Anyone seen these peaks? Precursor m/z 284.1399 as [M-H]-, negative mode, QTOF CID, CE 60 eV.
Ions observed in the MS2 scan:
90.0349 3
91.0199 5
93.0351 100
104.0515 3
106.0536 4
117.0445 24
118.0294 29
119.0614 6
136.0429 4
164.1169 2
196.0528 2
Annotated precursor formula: C16H18N3O2-
Which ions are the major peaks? 119.0614 C7H7N2-, 118.0294 C7H4NO-, 117.0445 C7H5N2-, 93.0351 C6H5O-, 91.0199 C6H3O-
What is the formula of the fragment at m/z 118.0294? C7H4NO-
Mass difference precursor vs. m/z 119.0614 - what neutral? C9H11NO2
Formula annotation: C16H19N3O2
Structural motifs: amide, methoxy, benzene ring, piperidine, imidazole
Connectivity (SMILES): COc1ccccc1C(=O)N1CCCCC1c1ncc[nH]1
